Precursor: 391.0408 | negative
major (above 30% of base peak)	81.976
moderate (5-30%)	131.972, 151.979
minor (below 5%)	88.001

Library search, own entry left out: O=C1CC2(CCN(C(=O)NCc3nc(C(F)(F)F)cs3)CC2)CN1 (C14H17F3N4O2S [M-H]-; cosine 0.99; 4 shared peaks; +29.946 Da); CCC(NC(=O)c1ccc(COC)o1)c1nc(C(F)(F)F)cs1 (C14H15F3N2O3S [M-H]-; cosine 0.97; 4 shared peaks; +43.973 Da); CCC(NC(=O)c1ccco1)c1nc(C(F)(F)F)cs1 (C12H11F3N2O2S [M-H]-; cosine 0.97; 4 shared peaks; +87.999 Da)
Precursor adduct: [M-H]-
Possible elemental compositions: C13H15ClF5N2O2P (+0.2 ppm), C15H15F3N2O3S2 (+1.2 ppm), C12H19ClF6OS2 (+2.7 ppm), C14H23Cl2FO3S2 (+7.9 ppm), C14H17ClN2O7S (+9.1 ppm); 234 CHNOPSFCl formulas within 10 ppm
Composition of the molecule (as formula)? C15H15F3N2O3S2
What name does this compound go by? 2,2-dimethyl-N-{[4-(trifluoromethyl)-1,3-thiazol-2-yl]methyl}-2,3-dihydro-1-benzofuran-7-sulfonamide
Identify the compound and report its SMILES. CC1(C)Cc2cccc(S(=O)(=O)NCc3nc(C(F)(F)F)cs3)c2O1
MS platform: Bruker timsTOF Pro 2
Which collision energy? 60 eV
CCS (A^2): 182.7
